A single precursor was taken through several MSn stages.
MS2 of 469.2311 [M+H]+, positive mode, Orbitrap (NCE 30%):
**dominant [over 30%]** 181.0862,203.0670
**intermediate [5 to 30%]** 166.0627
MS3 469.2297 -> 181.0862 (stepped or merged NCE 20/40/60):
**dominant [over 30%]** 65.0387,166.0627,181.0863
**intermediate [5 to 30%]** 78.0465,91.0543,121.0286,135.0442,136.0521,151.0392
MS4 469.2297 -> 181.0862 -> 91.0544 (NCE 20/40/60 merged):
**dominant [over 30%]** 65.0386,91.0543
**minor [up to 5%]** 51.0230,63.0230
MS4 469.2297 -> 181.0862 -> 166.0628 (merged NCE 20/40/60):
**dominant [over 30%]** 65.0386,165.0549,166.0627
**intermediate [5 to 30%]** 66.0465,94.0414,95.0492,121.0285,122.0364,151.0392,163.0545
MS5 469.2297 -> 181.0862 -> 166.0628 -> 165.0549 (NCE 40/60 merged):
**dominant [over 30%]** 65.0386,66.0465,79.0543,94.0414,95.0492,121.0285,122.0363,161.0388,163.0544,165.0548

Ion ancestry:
C27H31F2N2O3+ -(C17H18F2N2)-> C10H13O3+ -(C3H6O3)-> C7H7+
C27H31F2N2O3+ -(C17H18F2N2)-> C10H13O3+ -(CH3)-> C9H10O3+ -(H)-> C9H9O3+
- Chemical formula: C27H30F2N2O3
- Structure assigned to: lomerizine
- Structural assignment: c1(C(c2ccc(F)cc2)N2CCN(Cc3ccc(OC)c(OC)c3OC)CC2)ccc(F)cc1
